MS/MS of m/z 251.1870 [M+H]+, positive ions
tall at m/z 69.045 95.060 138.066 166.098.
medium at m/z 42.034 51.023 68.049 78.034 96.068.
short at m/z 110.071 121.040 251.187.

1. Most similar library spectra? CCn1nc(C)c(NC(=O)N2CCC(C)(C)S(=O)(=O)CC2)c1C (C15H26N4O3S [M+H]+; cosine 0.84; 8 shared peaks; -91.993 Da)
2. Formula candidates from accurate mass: C13H22N4O (+1.4 ppm), C10H23FN4O2 (-3.1 ppm)
3. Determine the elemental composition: C13H22N4O
4. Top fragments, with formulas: 166.098 C8H12N3O+, 138.066 C6H8N3O+, 95.060 C5H7N2+
5. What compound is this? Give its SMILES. n1c(C)c(NC(=O)N(CC)C2CC2)c(C)n1CC
6. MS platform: Orbitrap ID-X, MSn scans merged into one pseudo-MS2
7. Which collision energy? stepped or merged NCE 20/30/40/60
